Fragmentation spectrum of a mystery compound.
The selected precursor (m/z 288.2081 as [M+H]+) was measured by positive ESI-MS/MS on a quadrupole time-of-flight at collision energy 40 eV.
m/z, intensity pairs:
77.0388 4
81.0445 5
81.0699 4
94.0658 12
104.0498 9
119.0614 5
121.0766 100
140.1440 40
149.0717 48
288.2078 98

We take [M+H]+, so the intact neutral weighs 288.2081 - 1.0073 = 287.2008 Da.
Accurate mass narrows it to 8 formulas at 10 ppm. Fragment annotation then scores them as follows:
C14H26FN3O2 -0.3 ppm, 27%
C15H30NO2P -2.1 ppm, 25%
C17H25N3O +3.7 ppm, 100%
C14H29N3OS -8.0 ppm, 27%
C10H22FN9 +9.1 ppm, 73%
Evidence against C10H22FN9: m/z 149.0717 is matched only by C8H9N2O+ from C17H25N3O.
On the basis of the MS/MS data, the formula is C17H25N3O (+3.7 ppm; 7 rings and double bonds).
Fragment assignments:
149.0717 C8H9N2O+, loss of C9H17N
140.1440 C9H18N+, loss of C8H8N2O
121.0766 C7H9N2+, loss of C10H17NO
119.0614 C7H7N2+, loss of C10H19NO
104.0498 C7H6N+, loss of C10H20N2O
94.0658 C6H8N+, loss of C11H18N2O
81.0699 C6H9+, loss of C11H17N3O
81.0445 C4H5N2+, loss of C13H21NO
77.0388 C6H5+, loss of C11H21N3O
Fragment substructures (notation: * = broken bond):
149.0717 *C(=O)C1CCn2cncc2C1
140.1440 *N1CCC(C2CCCC2)C1
121.0766 *C1CCn2cncc2C1
119.0614 *C1CCn2cncc2C1
The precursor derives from 3-cyclopentyl-1-{5H,6H,7H,8H-imidazo[1,5-a]pyridine-7-carbonyl}pyrrolidine (C17H25N3O), SMILES O=C(C1CCn2cncc2C1)N1CCC(C2CCCC2)C1.
